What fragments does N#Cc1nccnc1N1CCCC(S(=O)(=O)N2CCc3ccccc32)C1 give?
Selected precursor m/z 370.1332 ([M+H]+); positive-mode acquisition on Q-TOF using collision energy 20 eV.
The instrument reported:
abundant [30-100%]	118.066 [C8H8N+], 119.073 [C8H9N+], 187.098 [C10H11N4+], 306.171
less abundant [5-30%]	120.081 [C8H10N+], 186.128, 189.114 [C10H13N4+], 251.059 [C10H11N4O2S+], 289.145, 370.135 [C18H20N5O2S+]
low abundance [0-5%]	133.051 [C6H5N4+]
